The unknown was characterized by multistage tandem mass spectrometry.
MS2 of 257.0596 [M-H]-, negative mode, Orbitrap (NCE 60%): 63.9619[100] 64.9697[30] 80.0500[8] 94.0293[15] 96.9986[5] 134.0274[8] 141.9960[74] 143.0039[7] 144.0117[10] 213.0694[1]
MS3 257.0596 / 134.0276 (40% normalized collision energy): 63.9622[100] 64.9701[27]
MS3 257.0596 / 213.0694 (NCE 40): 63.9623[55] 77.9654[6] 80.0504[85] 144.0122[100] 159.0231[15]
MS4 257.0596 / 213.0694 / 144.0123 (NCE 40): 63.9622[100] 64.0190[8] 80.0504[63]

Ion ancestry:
C10H13N2O4S-, minus C6H5NO2 gives C4H8NO2S-
C10H13N2O4S-, minus CO2 gives C9H13N2O2S-, minus C4H7N gives C5H6NO2S-
Top-ranked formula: C10H14N2O4S
In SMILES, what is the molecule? c1(C(=O)O)cc(S(=O)(=O)N2CCCC2)cn1C
